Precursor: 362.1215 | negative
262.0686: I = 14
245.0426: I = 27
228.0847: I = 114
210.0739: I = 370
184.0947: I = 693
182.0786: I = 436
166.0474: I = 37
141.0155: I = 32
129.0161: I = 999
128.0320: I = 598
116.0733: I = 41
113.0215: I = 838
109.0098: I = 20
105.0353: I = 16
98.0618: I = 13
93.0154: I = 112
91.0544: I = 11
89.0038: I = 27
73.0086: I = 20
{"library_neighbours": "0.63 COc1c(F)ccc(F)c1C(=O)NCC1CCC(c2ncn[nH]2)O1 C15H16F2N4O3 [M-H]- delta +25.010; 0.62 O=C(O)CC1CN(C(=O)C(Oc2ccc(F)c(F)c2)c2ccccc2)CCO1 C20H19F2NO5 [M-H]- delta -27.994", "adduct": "[M-H]-", "candidate_formulas": "C12H19F2N7O2S (-0.3 ppm), C19H19F2NO4 (+1.5 ppm), C11H27Cl2N5O2S (+7.0 ppm); 88 CHNOPSFCl formulas within 10 ppm", "formula": "C19H19F2NO4", "smiles": "CC(CNC(=O)C(Oc1ccc(F)c(F)c1)c1ccccc1)CC(=O)O", "instrument": "Bruker timsTOF Pro 2", "collision_energy": "40 eV", "ccs": "185.1"}
